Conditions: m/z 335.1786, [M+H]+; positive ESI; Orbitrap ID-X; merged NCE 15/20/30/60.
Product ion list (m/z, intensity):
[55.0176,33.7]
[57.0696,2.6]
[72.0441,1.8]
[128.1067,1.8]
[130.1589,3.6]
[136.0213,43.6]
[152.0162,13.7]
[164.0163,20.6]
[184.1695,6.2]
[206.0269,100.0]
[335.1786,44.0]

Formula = C18H26N2O2S
Smiles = CCCCN(CCCC)C(=O)CCn1c(=O)sc2ccccc21
